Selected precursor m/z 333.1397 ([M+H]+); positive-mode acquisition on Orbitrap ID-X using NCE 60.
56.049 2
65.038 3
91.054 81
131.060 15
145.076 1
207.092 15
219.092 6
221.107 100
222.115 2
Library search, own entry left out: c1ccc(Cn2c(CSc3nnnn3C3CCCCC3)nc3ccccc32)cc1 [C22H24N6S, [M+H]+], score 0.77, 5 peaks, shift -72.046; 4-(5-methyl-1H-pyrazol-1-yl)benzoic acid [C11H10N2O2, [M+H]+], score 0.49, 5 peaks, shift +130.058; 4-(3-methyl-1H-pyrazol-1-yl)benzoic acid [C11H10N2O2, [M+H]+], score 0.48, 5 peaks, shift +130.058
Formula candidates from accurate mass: C21H17FN2O (-0.2 ppm), C13H18F6N2O (+0.3 ppm), C8H22ClFN8OS (+4.3 ppm); 33 CHNOPSFCl formulas within 5 ppm
Determine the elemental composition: C21H17FN2O
Major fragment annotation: 221.107 C15H13N2+, 219.092 C15H11N2+, 207.092 C14H11N2+, 131.060 C8H7N2+, 91.054 C7H7+
Any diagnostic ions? 91.054 = benzyl/tropylium
Assigned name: 1-benzyl-2-[(4-fluorophenoxy)methyl]-1H-benzimidazole
Structure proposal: Fc1ccc(OCc2nc3ccccc3n2Cc2ccccc2)cc1
